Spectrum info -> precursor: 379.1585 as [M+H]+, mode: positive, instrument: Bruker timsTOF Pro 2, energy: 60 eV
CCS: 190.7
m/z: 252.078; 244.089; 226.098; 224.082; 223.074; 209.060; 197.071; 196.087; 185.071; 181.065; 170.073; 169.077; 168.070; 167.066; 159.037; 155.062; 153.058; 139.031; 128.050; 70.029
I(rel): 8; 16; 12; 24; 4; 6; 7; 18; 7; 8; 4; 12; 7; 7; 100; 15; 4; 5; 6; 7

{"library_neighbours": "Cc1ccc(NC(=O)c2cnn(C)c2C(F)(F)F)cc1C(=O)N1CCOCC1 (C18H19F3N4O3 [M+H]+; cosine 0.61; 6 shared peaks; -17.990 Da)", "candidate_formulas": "C11H20F2N10OS (+0.5 ppm), C18H20F2N4O3 (+2.3 ppm), C19H27N2O2PS (-4.9 ppm); 108 CHNOPSFCl formulas within 10 ppm", "formula": "C18H20F2N4O3", "precursor_ion": "C18H21F2N4O3+", "fragments": "244.089 C13H11FN3O+; 226.098 C13H12N3O+; 224.082 C13H10N3O+; 196.087 C12H10N3+; 185.071 C11H9N2O+; 169.077 C11H9N2+; 159.037 C6H5F2N2O+; 70.029 C3H4NO+", "smiles": "Cc1ccc(NC(=O)c2cn(C)nc2C(F)F)cc1C(=O)N1CCOCC1"}
